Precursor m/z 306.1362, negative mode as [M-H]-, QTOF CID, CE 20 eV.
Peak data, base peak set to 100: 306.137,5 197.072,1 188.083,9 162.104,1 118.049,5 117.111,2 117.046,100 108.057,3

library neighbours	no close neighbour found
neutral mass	307.1433
candidate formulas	C17H17N5O (+0.5 ppm), C13H22FNO6 (+1.2 ppm), C15H22N3O2P (-4.8 ppm), C10H22N5O4P (+8.3 ppm); 24 CHNOPSFCl formulas within 10 ppm
formula	C17H17N5O
smiles	Cc1ccnc(C(NC(=O)Nc2ccc(C#N)cc2)C2CC2)n1
name	1-(4-cyanophenyl)-3-[cyclopropyl(4-methylpyrimidin-2-yl)methyl]urea
